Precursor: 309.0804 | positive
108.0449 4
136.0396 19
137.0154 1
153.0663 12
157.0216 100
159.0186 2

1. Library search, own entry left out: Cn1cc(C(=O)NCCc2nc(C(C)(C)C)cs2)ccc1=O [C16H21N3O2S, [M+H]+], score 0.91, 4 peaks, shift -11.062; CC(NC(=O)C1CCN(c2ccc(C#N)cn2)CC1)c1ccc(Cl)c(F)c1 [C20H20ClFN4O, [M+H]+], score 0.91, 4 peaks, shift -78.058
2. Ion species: [M+H]+
3. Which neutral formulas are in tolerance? C15H14ClFN2O2 (+1.1 ppm), C8H16F4N4S2 (-6.9 ppm), C7H19Cl2FN6S (-7.1 ppm), C9H17N4O4PS (+7.5 ppm); 68 CHNOPSFCl formulas within 10 ppm
4. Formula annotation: C15H14ClFN2O2
5. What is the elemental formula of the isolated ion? C15H15ClFN2O2+
6. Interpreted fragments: 157.0216 C8H7ClF+, 153.0663 C7H9N2O2+, 136.0396 C7H6NO2+, 108.0449 C6H6NO+
7. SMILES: CC(NC(=O)c1conc1C1CC1)c1ccc(F)cc1Cl
8. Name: N-[(1S)-1-(2-chloro-4-fluorophenyl)ethyl]-3-cyclopropyl-1,2-oxazole-4-carboxamide
9. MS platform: Bruker timsTOF Pro 2
10. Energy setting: 20 eV
11. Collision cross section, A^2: 166.1
